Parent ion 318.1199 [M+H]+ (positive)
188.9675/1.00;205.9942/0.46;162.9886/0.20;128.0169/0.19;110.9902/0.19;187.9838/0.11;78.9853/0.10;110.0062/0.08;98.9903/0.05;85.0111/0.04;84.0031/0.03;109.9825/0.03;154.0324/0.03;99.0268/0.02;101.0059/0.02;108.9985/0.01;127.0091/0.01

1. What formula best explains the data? C14H23NO3S2
2. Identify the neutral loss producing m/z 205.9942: C8H16
3. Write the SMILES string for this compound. s1cc(S(C)(=O)=O)cc1C(=O)N(C(C)CC)C(C)CC
4. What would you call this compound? N,N-bis(butan-2-yl)-4-methanesulfonylthiophene-2-carboxamide
5. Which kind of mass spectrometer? Bruker timsTOF Pro 2
6. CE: 40 eV
7. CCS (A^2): 176.6
